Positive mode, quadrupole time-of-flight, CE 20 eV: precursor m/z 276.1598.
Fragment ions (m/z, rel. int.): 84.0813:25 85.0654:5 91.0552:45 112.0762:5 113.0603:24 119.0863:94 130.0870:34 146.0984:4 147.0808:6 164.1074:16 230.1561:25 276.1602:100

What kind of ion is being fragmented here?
[M+H]+
Mass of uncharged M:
275.1521
Main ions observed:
230.1561 C15H20NO+; 130.0870 C6H12NO2+; 119.0863 C9H11+; 91.0552 C7H7+; 84.0813 C5H10N+
Empirical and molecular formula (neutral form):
C16H21NO3
Structural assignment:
CC(Cc1ccccc1)C(=O)NC(C)(C(=O)O)C1CC1
